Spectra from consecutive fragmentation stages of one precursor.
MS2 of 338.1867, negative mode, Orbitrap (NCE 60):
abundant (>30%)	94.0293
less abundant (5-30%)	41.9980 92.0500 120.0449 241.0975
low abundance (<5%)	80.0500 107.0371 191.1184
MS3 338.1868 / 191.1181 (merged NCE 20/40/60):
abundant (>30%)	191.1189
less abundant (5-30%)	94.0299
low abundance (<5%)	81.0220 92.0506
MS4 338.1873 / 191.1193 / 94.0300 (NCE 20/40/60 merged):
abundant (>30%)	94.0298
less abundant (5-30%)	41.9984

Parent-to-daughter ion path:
C20H24N3O2-, minus C9H9NO gives C11H15N2O-, minus C6H11N gives C5H4NO-
{"adduct": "[M-H]-", "formula": "C20H25N3O2", "smiles": "CCc1ccc(NC(=O)c2ccc(=O)n(CCN3CCCC3)c2)cc1", "name": "N-(4-ETHYLPHENYL)-6-OXO-1-[2-(PYRROLIDIN-1-YL)ETHYL]-1,6-DIHYDROPYRIDINE-3-CARBOXAMIDE"}
